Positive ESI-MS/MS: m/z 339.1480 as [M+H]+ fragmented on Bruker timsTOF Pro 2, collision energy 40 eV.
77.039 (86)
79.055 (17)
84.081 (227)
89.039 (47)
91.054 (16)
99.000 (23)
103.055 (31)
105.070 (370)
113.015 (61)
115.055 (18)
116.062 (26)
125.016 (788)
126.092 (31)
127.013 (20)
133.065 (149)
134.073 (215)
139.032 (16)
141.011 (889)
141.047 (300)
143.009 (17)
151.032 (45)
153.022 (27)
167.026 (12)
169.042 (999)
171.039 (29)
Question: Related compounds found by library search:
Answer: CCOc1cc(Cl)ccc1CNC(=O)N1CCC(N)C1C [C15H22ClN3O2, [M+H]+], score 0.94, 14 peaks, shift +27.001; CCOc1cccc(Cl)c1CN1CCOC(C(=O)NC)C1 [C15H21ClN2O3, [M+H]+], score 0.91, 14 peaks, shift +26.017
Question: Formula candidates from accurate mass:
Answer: C17H23ClN2O3 (+3.0 ppm), C17H23ClF4 (-5.1 ppm), C11H23F4N2O3P (+7.3 ppm), C14H23FO8 (+9.0 ppm), C14H25Cl2FN4 (-9.8 ppm); 54 CHNOPSFCl formulas within 10 ppm
Question: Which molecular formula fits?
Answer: C17H23ClN2O3
Question: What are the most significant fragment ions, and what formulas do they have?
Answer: 169.042 C9H10ClO+, 141.047 C8H10Cl+, 141.011 C7H6ClO+, 125.016 C7H6Cl+, 105.070 C8H9+
Question: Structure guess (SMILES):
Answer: CCOc1cc(Cl)ccc1CNC(=O)C1(C)CCN(C(C)=O)C1
